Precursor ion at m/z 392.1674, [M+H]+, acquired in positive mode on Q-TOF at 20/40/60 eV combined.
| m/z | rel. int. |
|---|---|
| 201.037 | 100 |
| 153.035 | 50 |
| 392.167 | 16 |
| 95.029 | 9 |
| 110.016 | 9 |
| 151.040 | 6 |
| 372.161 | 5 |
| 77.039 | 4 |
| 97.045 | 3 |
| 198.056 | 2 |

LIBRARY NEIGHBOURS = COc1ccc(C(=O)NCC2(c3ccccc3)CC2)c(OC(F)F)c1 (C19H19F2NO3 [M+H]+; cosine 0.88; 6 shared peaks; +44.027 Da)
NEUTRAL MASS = 391.1595
FORMULA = C21H23F2NO4
PRECURSOR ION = C21H24F2NO4+
FRAGMENTS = 372.161 C21H23FNO4+; 201.037 C9H7F2O3+; 153.035 C8H6FO2+; 151.040 C8H7O3+; 77.039 C6H5+
SMILES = COc1ccc(C(=O)NCC2(c3ccccc3)CCOCC2)c(OC(F)F)c1
